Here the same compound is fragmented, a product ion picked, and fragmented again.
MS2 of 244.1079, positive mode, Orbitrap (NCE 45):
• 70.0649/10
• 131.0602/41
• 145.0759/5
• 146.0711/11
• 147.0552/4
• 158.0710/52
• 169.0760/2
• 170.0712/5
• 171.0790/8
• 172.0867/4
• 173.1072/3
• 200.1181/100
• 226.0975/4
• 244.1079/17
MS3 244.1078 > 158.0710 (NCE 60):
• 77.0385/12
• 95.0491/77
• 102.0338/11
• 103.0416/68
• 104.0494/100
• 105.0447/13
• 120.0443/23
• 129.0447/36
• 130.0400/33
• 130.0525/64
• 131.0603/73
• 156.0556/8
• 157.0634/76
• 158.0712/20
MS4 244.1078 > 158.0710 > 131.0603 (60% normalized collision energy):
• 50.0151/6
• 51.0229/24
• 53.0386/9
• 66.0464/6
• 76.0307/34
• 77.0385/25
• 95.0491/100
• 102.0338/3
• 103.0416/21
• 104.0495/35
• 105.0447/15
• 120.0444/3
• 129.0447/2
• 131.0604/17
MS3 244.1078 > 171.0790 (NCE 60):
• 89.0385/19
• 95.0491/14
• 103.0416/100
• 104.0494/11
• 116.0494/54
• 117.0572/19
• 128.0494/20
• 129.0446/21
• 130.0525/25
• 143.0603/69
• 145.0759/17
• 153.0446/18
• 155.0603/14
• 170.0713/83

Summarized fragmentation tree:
C13H14N3O2+ -(C4H6O2)-> C9H8N3+ -(CHN)-> C8H7N2+
C13H14N3O2+ -(C3H5O2)-> C10H9N3+
adduct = [M+H]+
formula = C13H13N3O2
smiles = O=C(O)C1CCCN1c1ncnc2ccccc12
name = 1-(quinazolin-4-yl)pyrrolidine-2-carboxylic acid
